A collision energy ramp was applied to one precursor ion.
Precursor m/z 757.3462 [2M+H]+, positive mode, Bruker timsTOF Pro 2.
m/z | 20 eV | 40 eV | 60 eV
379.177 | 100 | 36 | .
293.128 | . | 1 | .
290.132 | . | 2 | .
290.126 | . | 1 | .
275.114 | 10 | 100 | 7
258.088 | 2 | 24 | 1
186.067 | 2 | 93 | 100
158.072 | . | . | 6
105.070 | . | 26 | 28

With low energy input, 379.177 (C21H23N4O3+) is the prominent product ion; with high energy input, 186.067 (C10H8N3O+) is.
formula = C21H22N4O3
smiles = Cc1nc(-c2cccc(C(=O)OC(C)C(=O)NC(C)c3ccccc3)c2)n[nH]1
